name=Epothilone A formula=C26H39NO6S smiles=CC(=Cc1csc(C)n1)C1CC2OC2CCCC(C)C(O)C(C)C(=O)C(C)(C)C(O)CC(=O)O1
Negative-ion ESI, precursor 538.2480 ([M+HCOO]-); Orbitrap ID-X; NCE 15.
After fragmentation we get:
strong (>30%): 392.1517 492.2404 [C26H38NO6S-]
medium (5-30%): 44.9977 538.2459
weak (<5%): 68.9975
